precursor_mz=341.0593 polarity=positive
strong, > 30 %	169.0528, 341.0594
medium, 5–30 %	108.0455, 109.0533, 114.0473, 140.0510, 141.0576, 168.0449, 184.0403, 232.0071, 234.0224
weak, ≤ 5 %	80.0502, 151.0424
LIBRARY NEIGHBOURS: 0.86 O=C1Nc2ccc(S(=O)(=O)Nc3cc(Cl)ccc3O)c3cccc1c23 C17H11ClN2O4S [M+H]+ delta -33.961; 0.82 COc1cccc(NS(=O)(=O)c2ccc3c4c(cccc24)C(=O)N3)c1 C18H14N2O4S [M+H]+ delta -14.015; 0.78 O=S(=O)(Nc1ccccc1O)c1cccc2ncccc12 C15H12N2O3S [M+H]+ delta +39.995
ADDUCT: [M+H]+
NEUTRAL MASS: 340.0518
FORMULA: C17H12N2O4S
FRAGMENTS: 234.0224 C11H8NO3S+; 140.0510 C10H6N+; 109.0533 C6H7NO+
SMILES: O=C1Nc2ccc(S(=O)(=O)Nc3ccccc3O)c3cccc1c23
INSTRUMENT: Bruker timsTOF Pro 2
COLLISION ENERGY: stepped 20/40/60 eV
CCS: 174.9
